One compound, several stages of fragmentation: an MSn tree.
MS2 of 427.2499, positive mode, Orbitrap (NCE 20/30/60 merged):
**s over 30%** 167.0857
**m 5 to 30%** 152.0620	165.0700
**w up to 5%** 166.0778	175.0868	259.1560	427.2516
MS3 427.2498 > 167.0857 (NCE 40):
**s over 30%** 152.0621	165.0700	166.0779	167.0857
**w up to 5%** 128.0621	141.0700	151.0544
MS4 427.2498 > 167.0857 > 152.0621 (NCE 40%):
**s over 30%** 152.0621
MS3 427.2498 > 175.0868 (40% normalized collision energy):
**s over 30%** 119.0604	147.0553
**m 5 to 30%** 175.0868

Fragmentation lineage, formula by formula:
C27H31N4O+ -(C14H20N4O)-> C13H11+ -(CH3)-> C12H8+
C27H31N4O+ -(C17H20N2)-> C10H11N2O+
{"adduct": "[M+H]+", "formula": "C27H30N4O", "class": "Benzenoids > Benzene and substituted derivatives > Diphenylmethanes", "smiles": "C1CN(CCCn2c(=O)[nH]c3ccccc32)CCN1C(c1ccccc1)c1ccccc1", "name": "oxatomide"}
